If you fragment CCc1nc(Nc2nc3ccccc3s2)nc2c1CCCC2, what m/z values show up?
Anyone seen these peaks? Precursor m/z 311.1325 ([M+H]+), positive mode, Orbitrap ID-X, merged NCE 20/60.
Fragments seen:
| mz | RA [%] |
| ---: | ---: |
| 62.018 | 2.5 |
| 79.021 | 8.1 |
| 80.049 | 4.4 |
| 124.021 | 18.9 |
| 134.096 | 2.9 |
| 252.149 | 4.6 |
| 281.086 | 4.0 |
| 283.101 | 4.7 |
| 284.122 | 2.8 |
| 295.101 | 13.9 |
| 311.133 | 100.0 |
